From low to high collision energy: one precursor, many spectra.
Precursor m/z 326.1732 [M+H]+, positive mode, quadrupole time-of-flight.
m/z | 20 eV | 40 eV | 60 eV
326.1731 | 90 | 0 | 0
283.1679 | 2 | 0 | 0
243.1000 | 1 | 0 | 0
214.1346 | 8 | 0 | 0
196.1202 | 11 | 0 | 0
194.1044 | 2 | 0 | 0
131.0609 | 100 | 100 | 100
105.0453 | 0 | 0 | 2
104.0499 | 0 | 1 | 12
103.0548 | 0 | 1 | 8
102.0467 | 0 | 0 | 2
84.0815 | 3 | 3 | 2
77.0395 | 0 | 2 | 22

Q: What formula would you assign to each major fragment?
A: 196.1202 C8H14N5O+; 131.0609 C8H7N2+; 77.0395 C6H5+
Q: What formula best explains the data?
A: C16H19N7O
Q: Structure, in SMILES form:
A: c1(C(N)=O)ncn(C2CCCN(Cc3cccc4cn[nH]c34)C2)n1
